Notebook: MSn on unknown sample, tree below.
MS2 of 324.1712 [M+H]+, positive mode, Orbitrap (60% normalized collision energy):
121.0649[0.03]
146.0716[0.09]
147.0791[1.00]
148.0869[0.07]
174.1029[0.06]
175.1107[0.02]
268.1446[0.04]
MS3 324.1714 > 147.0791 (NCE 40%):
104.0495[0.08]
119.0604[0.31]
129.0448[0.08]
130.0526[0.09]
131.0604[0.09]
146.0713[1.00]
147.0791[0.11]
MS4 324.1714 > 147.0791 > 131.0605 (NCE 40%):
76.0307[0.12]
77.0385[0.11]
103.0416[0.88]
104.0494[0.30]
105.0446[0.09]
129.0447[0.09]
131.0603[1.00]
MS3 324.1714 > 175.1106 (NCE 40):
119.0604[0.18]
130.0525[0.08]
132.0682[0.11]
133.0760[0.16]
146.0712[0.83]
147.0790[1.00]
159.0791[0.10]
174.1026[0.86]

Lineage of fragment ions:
C19H22N3O2+ -(C11H13O2)-> C8H9N3+ -(H2N)-> C8H7N2+
C19H22N3O2+ -(C9H9O2)-> C10H13N3+
{"formula": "C19H21N3O2", "smiles": "CCC(=O)N=c1n(C)c2ccccc2n1CCOc1ccccc1"}
